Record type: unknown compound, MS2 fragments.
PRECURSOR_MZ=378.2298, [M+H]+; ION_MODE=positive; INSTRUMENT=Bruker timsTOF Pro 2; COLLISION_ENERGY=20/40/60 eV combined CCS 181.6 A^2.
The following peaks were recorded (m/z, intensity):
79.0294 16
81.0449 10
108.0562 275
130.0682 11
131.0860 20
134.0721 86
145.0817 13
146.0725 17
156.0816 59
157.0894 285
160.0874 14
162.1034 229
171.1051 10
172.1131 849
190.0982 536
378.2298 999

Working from [M+H]+: M = 378.2298 - 1.0073 = 377.2225 Da.
Note: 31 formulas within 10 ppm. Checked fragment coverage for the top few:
C19H28FN5O2 -0.5 ppm, 99%
C20H32N3O2P -1.8 ppm, 99%
C21H32ClN3O -2.3 ppm, 99%
C22H27N5O +2.6 ppm, 99%
Equal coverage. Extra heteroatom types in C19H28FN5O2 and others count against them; C22H27N5O stands (+2.6 ppm, RDBE 12).
Main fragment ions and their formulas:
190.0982 C10H12N3O+, loss of C12H16N2
172.1131 C12H14N+, loss of C10H14N4O
162.1034 C9H12N3+, loss of C13H16N2O
157.0894 C11H11N+, loss of C11H17N4O
156.0816 C11H10N+, loss of C11H18N4O
134.0721 C7H8N3+, loss of C15H20N2O
108.0562 C5H6N3+, loss of C17H22N2O
Spectrum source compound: Cc1ccc2c(CCNC(=O)C3CCN(c4cnccn4)CC3)cn(C)c2c1, C22H27N5O.
